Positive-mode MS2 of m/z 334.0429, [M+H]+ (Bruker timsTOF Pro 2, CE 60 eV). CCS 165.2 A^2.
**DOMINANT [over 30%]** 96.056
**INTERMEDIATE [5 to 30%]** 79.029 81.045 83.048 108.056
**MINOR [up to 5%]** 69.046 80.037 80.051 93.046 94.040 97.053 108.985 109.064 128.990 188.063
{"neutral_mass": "333.0350", "precursor_ion": "C12H14ClFN3O3S+", "fragments": "96.056 C4H6N3+, 81.045 C4H5N2+, 79.029 C4H3N2+", "formula": "C12H13ClFN3O3S", "rdbe": "7", "groups": "methoxy, aniline nitrogen, sulfonamide, benzene ring, pyrazole, aryl fluoride, aryl chloride", "smiles": "COCCn1ccc(NS(=O)(=O)c2cc(F)ccc2Cl)n1"}
